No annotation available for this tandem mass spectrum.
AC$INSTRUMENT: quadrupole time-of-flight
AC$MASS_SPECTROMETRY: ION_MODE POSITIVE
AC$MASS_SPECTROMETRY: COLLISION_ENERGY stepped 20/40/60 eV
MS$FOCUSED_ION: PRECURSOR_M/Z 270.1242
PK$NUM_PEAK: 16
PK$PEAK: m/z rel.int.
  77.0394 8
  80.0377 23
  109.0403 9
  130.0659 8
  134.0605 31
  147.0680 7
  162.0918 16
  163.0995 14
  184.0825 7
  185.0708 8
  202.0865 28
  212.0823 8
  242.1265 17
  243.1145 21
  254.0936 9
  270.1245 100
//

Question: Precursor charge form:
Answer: [M+H]+
Question: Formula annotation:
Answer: C15H15N3O2
Question: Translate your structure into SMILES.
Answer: Cc1ccc2c(c1)OC(C)CN2C(=O)c1ccnnc1
Question: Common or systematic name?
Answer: 2,7-dimethyl-4-(pyridazine-4-carbonyl)-3,4-dihydro-2H-1,4-benzoxazine
